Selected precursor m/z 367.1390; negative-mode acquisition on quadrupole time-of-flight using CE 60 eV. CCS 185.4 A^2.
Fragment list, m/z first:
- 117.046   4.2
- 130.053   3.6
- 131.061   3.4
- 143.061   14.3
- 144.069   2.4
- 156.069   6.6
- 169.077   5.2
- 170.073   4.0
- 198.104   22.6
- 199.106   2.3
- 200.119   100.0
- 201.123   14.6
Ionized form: [M-H]-. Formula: C17H19F3N4O2. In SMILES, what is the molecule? O=C(CC(=O)N1CCC(c2nc3ccccc3[nH]2)CC1)NCC(F)(F)F. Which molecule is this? 3-[4-(1H-1,3-benzodiazol-2-yl)piperidin-1-yl]-3-oxo-N-(2,2,2-trifluoroethyl)propanamide.
